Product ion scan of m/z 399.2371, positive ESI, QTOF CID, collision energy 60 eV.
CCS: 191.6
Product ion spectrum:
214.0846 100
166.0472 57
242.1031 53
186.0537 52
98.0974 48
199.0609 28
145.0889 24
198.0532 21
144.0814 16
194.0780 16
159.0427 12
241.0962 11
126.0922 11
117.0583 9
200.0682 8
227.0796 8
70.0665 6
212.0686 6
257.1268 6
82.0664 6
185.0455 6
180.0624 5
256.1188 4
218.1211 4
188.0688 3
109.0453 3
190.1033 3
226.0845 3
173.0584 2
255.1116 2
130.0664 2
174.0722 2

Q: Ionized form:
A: [M+H]+
Q: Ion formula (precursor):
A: C20H30F3N4O+
Q: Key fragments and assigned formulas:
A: 242.1031 C12H13F3N2+; 214.0846 C11H11F3N+; 198.0532 C10H7F3N+; 186.0537 C9H7F3N+; 98.0974 C6H12N+
Q: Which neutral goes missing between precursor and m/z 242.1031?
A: C8H17N2O
Q: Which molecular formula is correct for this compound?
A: C20H29F3N4O
Q: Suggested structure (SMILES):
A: CC1NCCCC1C(=O)NCc1cc(C(F)(F)F)ccc1N1CCN(C)CC1
